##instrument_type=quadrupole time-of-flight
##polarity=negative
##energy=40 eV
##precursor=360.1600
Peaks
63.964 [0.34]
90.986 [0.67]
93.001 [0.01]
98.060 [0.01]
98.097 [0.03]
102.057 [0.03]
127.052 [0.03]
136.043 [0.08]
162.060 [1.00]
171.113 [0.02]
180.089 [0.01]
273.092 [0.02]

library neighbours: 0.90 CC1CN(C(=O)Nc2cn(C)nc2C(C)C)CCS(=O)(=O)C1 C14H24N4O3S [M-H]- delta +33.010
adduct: [M-H]-
formula: C15H27N3O5S
fragments: 162.060 C6H12NO2S-; 90.986 C2H3O2S-; 63.964 O2S-
smiles: CCC(NC(=O)N1CCS(=O)(=O)CCC1C)C(=O)N1CCOCC1
